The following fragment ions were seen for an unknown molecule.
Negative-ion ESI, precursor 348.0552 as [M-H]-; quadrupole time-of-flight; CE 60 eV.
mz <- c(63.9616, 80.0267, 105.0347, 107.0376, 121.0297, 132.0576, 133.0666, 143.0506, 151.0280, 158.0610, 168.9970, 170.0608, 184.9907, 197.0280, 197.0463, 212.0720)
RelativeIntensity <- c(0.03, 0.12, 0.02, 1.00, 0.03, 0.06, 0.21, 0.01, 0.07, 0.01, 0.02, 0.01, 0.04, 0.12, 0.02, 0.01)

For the [M-H]- case the neutral comes to 348.0552 + 1.0073 = 349.0625 Da.
Elemental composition C16H15NO6S (+1.3 ppm, RDBE 10), picked from 104 formulas within 10 ppm.
Fragment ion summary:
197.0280 C9H9O3S-, loss of C7H5NO3
151.0280 C7H5NO3-, loss of C9H9O3S
133.0666 C9H9O-, loss of C7H5NO5S
132.0576 C9H8O-, loss of C7H6NO5S
107.0376 C6H5NO-, loss of C10H9O5S
So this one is 4-(3,4-dihydro-2H-1-benzopyran-6-sulfonamido)-2-hydroxybenzoic acid, C16H15NO6S, with SMILES O=C(O)c1ccc(NS(=O)(=O)c2ccc3c(c2)CCCO3)cc1O.
